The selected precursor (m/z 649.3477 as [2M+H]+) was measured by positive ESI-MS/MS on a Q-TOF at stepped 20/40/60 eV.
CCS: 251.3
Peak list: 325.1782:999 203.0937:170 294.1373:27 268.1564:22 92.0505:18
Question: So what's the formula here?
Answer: C17H20N6O
Question: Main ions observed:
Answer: 325.1782 C17H21N6O+, 203.0937 C10H11N4O+
Question: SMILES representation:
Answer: Cc1nn(C)c(C)c1-c1cc(C(=O)N(C)Cc2cccnc2)[nH]n1
